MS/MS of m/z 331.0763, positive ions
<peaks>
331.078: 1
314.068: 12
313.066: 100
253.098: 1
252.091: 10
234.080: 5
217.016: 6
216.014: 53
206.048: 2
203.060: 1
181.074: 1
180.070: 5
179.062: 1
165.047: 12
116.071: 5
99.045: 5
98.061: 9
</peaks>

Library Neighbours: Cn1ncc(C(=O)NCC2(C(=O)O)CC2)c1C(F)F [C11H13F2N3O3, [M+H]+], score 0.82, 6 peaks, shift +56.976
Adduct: [M+H]+
Formula: C13H15FN2O5S
Smiles: CS(=O)(=O)Nc1ccc(F)cc1C(=O)NC1CC(C(=O)O)C1
Instrument: Bruker timsTOF Pro 2
Collision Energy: 20 eV
Ccs: 170.8
